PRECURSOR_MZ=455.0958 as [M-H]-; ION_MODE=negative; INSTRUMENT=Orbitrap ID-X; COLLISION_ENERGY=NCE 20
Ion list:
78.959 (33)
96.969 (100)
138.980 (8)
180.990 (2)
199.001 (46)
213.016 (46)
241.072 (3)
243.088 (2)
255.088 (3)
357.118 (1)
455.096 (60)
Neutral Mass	456.1046
Precursor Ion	C17H20N4O9P-
Fragments	213.016 C5H10O7P-, 199.001 C4H8O7P-, 138.980 C2H4O5P-, 96.969 H2O4P-, 78.959 O3P-
Diagnostic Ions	96.969 = dihydrogen phosphate; 78.959 = metaphosphate
Formula	C17H21N4O9P
Rdbe	10
Class	Nucleosides, nucleotides, and analogues > Flavin nucleotides
Np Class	Alkaloids; Pseudoalkaloids; pteridine alkaloids
Groups	alcohol, phosphate, benzene ring, pyrimidine
Name	flavin mononucleotide
Smiles	c12cc(C)c(C)cc1nc1c(=O)[nH]c(=O)nc-1n2CC(O)C(O)C(O)COP(=O)(O)O
